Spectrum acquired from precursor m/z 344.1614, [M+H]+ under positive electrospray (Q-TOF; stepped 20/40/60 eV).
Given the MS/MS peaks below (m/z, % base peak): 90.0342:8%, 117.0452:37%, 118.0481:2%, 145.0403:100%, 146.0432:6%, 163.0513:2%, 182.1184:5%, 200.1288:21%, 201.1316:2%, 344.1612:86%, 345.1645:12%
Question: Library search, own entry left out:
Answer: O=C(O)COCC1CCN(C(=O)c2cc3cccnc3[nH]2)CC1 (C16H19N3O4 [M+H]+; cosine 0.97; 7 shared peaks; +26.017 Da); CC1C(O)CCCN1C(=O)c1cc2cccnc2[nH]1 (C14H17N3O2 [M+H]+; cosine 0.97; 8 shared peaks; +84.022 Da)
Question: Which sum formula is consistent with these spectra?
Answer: C18H21N3O4
Question: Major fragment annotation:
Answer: 200.1288 C10H18NO3+, 145.0403 C8H5N2O+, 117.0452 C7H5N2+
Question: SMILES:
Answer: O=C(O)C1CCOC1C1CCN(C(=O)c2cc3cccnc3[nH]2)CC1
